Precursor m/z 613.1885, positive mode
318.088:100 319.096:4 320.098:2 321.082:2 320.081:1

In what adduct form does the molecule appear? [2M+Na]+. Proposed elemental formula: C13H17N3O3S. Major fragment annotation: 318.088 C13H17N3NaO3S+. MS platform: Bruker timsTOF Pro 2. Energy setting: stepped 20/40/60 eV. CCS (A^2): 243.8.
